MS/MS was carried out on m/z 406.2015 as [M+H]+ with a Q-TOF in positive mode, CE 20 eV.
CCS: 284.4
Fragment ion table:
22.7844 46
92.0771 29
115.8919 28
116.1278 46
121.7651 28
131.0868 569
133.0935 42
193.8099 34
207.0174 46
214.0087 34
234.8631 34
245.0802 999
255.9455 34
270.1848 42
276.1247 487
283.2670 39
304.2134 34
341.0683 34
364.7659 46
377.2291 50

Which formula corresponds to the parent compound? C25H27NO4. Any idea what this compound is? 3-(7-methoxy-4-methyl-2-oxo-2H-chromen-3-yl)-N-methyl-N-(1,2,3,4-tetrahydronaphthalen-1-yl)propanamide. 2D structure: COc1ccc2c(C)c(CCC(=O)N(C)C3CCCc4ccccc43)c(=O)oc2c1.
